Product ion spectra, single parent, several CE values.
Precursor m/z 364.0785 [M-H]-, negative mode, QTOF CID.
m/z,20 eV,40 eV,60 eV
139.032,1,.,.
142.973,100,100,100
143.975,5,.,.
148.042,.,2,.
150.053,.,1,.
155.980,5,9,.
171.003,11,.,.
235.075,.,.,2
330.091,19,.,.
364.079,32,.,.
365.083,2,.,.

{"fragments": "171.003 C8H8ClS-, 142.973 C6H4ClS-", "formula": "C18H20ClNO3S", "smiles": "COc1ccc(CNC(=O)C(C)Sc2ccc(Cl)cc2)cc1OC", "name": "2-[(4-chlorophenyl)sulfanyl]-N-[(3,4-dimethoxyphenyl)methyl]propanamide"}
